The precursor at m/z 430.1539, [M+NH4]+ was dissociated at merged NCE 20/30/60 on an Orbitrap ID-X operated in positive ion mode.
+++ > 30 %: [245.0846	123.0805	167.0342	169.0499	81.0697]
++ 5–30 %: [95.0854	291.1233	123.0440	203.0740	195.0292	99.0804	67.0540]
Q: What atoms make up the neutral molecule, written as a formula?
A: C19H24O8S
Q: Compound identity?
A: Sumalarin C
Q: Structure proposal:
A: CC1CCCC(SCC(O)C(=O)O)CC(=O)c2c(O)cc(O)cc2CC(=O)O1
Q: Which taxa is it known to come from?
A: Penicillium sumatraense
